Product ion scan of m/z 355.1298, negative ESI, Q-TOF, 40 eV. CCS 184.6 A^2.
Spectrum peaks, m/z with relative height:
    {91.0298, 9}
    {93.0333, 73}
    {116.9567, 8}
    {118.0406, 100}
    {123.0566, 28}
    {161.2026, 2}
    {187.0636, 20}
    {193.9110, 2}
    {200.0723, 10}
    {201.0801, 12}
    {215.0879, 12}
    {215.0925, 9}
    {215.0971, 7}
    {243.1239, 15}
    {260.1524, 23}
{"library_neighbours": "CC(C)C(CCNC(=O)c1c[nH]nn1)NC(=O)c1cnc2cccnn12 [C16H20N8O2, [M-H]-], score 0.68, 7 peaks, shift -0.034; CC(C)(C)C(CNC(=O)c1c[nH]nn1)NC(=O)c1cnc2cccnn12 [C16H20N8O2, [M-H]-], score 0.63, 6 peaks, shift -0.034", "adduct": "[M+HCOO]-", "formula": "C18H18N2O3", "fragments": "201.0801 C12H11NO2-; 118.0406 C8H6O-; 93.0333 C6H5O-", "smiles": "NC(=O)c1cccc(C(=O)N2CCC(Oc3ccccc3)C2)c1"}
